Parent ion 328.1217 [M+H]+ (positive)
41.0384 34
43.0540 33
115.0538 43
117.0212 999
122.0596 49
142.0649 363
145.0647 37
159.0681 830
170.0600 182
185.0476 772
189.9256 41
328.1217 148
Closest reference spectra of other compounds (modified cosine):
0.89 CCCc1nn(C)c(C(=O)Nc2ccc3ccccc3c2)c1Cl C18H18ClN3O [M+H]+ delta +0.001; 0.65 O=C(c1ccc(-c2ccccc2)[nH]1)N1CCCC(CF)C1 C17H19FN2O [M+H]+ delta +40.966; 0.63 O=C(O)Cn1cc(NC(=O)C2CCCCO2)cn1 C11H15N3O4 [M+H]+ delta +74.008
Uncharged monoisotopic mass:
327.1138
Formula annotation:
C18H18ClN3O
Give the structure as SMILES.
CCCc1nn(C)c(C(=O)Nc2cccc3ccccc23)c1Cl
Instrument:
Orbitrap ID-X
Energy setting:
45% (normalized)
